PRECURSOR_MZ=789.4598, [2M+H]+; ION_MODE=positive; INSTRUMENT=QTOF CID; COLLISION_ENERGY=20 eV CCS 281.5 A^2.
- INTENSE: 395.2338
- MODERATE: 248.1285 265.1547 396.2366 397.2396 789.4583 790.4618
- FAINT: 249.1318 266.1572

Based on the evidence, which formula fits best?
C24H30N2O3
Key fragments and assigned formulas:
395.2338 C24H31N2O3+; 265.1547 C14H21N2O3+; 248.1285 C14H18NO3+
What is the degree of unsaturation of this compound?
11
Propose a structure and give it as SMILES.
COc1cc(CNC2CCCc3ccccc32)ccc1OCC(=O)N1CCCC1
